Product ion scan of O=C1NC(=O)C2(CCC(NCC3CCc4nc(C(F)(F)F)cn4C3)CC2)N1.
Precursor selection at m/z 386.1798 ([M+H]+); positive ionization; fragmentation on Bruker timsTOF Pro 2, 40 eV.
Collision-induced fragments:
Strong, 30-100% | 124.0761 [C7H10NO+], 167.0822 [C8H11N2O2+], 196.1084 [C9H14N3O2+], 220.1060 [C9H13F3N3+], 326.1606 [C17H20N5O2+], 386.1806 [C17H23F3N5O2+]
Medium, 5-30% | 96.0811 [C6H10N+], 171.0738, 194.0926 [C9H12N3O2+], 200.1002, 346.1674 [C17H21FN5O2+], 366.1739 [C17H22F2N5O2+]
Ion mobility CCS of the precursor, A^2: 177.7
